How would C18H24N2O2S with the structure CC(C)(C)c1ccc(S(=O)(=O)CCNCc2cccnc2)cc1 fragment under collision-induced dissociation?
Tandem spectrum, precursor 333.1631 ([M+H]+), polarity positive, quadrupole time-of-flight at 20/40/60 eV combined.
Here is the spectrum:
65.039 0.07
79.042 0.03 (C5H5N+)
80.049 0.04 (C5H6N+)
92.050 0.76 (C6H6N+)
94.065 0.45 (C6H8N+)
106.066 0.03 (C7H8N+)
107.061 0.04 (C6H7N2+)
107.072 0.02
135.092 0.03 (C8H11N2+)
333.164 1.00 (C18H25N2O2S+)
